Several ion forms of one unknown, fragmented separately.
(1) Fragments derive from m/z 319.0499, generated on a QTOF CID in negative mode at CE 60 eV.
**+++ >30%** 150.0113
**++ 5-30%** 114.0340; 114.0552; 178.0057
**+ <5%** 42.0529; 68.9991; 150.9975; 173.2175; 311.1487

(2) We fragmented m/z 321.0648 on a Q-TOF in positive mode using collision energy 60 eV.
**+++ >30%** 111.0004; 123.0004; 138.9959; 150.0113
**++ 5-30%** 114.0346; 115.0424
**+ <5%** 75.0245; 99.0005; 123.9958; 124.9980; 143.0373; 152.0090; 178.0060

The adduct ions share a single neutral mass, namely 320.0572 from 319.0499 as [M-H]-; 320.0575 from 321.0648 as [M+H]+.
{"formula": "C15H13ClN2O4", "fragments": "from the [M+H]+ precursor, 150.0113 C8H5ClN+, 115.0424 C8H5N+, 114.0346 C8H4N+, 111.0004 C6H4Cl+", "smiles": "O=C(O)C1CCN(C(=O)c2ncoc2-c2ccccc2Cl)C1"}
